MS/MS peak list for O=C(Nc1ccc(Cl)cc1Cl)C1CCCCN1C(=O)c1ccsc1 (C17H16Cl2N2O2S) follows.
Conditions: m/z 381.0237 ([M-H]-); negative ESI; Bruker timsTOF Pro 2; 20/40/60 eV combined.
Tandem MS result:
123.9955, 53 (C6H3ClN-)
159.9724, 517 (C6H4Cl2N-)
166.0695, 71 (C9H12NS-)
194.0641, 524 (C10H12NOS-)
220.0426, 34 (C11H10NO2S-)
381.0236, 1000 (C17H15Cl2N2O2S-)
